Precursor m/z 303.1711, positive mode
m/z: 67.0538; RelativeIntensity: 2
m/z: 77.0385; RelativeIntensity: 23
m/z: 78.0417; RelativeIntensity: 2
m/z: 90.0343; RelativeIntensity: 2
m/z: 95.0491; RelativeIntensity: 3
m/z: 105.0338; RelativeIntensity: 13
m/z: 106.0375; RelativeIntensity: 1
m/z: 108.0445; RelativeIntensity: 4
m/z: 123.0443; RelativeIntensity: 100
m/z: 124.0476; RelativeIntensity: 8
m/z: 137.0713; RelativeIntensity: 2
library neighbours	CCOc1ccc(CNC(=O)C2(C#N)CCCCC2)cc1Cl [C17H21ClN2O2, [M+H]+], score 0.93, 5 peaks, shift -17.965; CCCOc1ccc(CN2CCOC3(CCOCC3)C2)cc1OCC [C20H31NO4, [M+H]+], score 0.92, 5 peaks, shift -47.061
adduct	[M+H]+
formula	C17H22N2O3
fragments	108.0445 C6H6NO+; 105.0338 C7H5O+; 77.0385 C6H5+
diagnostic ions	77.0385 = phenyl
smiles	CCOc1ccc(CNc2cc(CO)ccn2)cc1OCC
instrument	Bruker timsTOF Pro 2
collision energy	60 eV
ccs	178.0
